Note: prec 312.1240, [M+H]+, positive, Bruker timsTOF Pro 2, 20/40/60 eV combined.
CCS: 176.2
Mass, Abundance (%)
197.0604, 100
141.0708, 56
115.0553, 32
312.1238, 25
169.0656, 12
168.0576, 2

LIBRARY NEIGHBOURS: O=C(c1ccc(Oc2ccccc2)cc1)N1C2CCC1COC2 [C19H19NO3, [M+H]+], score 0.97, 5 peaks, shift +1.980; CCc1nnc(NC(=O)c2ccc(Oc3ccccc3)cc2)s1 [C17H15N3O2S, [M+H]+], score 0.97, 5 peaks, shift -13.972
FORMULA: C18H17NO4
SMILES: O=C(O)C1CCN(C(=O)c2cccc(Oc3ccccc3)c2)C1
